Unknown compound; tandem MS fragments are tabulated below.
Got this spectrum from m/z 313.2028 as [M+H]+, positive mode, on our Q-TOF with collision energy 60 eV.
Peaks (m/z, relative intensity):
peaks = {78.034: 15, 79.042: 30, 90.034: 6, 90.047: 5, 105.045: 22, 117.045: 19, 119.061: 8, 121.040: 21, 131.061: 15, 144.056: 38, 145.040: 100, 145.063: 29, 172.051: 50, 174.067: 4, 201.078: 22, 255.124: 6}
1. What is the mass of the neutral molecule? 312.1950
2. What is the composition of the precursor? C18H25N4O+
3. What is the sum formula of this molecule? C18H24N4O
4. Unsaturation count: 9
5. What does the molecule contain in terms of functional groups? amide, pyridine, piperidine, pyrazole
6. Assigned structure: C1C(C(C)(C)C)CCCN1C(=O)c1cnn(-c2cccnc2)c1
